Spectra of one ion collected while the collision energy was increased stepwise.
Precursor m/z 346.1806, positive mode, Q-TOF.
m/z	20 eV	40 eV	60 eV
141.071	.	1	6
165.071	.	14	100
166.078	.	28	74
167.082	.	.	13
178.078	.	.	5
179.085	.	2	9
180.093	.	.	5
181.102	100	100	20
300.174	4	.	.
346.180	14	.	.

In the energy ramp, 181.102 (C14H13+) starts as the base peak and 165.071 (C13H9+) ends as it.
How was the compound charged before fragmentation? [M+H]+. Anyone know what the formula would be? C23H23NO2. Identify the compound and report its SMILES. Cc1ccc(-c2cccc(CNC(Cc3ccccc3)C(=O)O)c2)cc1.
